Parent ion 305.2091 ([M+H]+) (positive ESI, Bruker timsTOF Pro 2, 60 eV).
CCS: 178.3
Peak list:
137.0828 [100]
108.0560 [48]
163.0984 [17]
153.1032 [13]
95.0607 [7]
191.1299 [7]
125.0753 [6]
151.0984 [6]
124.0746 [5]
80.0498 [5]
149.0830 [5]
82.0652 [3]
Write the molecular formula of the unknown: C15H24N6O
What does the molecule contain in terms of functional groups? urea; piperidine; pyrimidine
Compound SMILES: CCN1CCN(C2CCN(c3cc(C)nc(N)n3)CC2)C1=O
Which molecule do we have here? 1-[1-(2-amino-6-methylpyrimidin-4-yl)piperidin-4-yl]-3-ethylimidazolidin-2-one
